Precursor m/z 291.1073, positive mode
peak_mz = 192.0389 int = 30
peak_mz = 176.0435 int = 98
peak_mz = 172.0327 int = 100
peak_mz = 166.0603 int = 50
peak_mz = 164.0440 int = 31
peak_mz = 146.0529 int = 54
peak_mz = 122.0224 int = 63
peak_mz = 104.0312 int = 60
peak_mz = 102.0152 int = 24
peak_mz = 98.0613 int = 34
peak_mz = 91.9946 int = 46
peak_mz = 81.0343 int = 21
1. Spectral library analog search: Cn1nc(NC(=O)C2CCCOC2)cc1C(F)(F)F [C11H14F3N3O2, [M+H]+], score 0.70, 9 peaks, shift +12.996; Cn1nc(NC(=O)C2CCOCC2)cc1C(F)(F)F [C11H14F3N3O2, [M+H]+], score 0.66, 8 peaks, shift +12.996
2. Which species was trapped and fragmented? [M+H]+
3. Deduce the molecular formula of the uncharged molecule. C11H13F3N4O2
4. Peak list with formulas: 176.0435 C6H5F3N3+, 146.0529 C5H6F2N3+, 98.0613 C5H8NO+
5. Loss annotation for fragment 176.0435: C5H9NO2
6. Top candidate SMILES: Cn1nc(NC(=O)C2CCC2C(N)=O)cc1C(F)(F)F
7. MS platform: Bruker timsTOF Pro 2
8. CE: 60 eV
9. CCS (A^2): 159.4
